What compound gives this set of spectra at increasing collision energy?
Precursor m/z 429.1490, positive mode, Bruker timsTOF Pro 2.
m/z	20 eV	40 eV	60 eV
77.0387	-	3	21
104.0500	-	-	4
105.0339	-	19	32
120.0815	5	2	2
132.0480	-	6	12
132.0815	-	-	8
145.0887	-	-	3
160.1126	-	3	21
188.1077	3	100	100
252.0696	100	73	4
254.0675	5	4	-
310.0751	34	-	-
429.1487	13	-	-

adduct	[M+H]+
fragments	310.0751 C14H16NO5S+, 252.0696 C12H14NO3S+, 132.0480 C5H10NOS+, 105.0339 C7H5O+, 77.0387 C6H5+
formula	C22H24N2O5S
smiles	O=C(OCC(=O)N1CCc2ccccc21)c1ccc(S(=O)(=O)N2CCCCC2)cc1
